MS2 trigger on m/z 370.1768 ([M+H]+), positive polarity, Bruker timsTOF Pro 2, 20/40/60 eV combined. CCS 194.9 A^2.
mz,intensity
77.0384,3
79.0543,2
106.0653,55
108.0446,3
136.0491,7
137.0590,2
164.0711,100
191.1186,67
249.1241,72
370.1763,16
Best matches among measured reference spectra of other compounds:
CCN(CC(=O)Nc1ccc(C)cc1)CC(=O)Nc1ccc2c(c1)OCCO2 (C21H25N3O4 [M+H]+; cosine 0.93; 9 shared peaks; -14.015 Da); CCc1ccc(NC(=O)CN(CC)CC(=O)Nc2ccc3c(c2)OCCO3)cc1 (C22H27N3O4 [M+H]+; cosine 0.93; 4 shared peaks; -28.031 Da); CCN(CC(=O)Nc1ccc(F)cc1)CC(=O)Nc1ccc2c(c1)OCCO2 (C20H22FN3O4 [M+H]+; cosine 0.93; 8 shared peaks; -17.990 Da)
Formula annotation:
C20H23N3O4
What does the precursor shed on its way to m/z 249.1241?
C7H7NO
Moieties:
amide, tertiary amine, benzene ring
What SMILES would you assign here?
CCN(CC(=O)Nc1ccccc1)CC(=O)Nc1ccc2c(c1)OCCO2
